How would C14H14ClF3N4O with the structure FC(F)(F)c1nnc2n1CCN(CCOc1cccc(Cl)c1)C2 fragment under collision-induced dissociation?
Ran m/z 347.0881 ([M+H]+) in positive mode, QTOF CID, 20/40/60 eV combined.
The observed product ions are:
over 30%: [347.090]
5 to 30%: [219.086,91.055,210.069,155.026,191.055]
up to 5%: [120.057]
